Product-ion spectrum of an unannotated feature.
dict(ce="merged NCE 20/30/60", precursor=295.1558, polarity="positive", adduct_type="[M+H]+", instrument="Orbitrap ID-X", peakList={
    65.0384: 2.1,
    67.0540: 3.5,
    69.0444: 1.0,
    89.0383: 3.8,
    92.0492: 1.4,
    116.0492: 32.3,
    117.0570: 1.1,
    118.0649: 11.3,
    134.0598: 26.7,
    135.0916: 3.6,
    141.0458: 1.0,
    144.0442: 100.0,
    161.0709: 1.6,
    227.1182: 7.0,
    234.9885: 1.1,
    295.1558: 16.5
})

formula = C17H18N4O
smiles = O=C(NC1CC(Cn2cccn2)C1)c1cc2ccccn2c1
